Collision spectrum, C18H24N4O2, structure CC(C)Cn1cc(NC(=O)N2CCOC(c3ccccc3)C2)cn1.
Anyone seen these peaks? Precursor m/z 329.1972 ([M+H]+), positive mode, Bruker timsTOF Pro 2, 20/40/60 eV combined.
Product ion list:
MZ = [82.0407, 91.0551, 103.0554, 105.0708, 110.0358, 118.0662, 119.0747, 120.0815, 129.0705, 146.0975, 164.1079, 166.0983, 273.1350, 329.1978]
h = [2, 3, 3, 3, 53, 3, 4, 4, 3, 3, 32, 73, 4, 100]
Ion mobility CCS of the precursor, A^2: 190.8
